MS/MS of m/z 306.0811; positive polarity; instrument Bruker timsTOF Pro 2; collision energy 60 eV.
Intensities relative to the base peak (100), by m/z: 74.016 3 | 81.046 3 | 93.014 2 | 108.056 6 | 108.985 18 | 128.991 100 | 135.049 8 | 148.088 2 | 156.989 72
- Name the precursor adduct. [M+H]+
- Exact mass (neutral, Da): 305.0731
- Formula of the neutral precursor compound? C15H13ClFN3O
- Which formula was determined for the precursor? C15H14ClFN3O+
- Annotate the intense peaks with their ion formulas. 128.991 C6H3ClF+
- Proposed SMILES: O=C(Nc1cnc(CC2CC2)nc1)c1cc(F)ccc1Cl
